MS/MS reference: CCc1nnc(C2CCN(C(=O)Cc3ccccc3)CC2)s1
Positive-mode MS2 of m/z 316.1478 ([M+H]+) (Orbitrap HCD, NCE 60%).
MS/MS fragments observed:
80.0493 ... 10 C5H6N+ / 82.0650 ... 34 C5H8N+ / 91.0541 ... 100 C7H7+ / 109.0759 ... 22 / 110.0599 ... 11 C6H8NO+ / 115.0323 ... 6 C4H7N2S+ / 181.0793 ... 37 C9H13N2S+ / 198.1059 ... 31 C9H16N3S+
